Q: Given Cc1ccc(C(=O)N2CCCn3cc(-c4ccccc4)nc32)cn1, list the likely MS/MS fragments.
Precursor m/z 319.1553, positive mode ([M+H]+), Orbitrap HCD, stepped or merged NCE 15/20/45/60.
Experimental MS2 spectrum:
Faint: 65.038, 200.118 | Moderate: 92.049, 110.060, 198.102, 199.110 | Intense: 120.044, 319.155
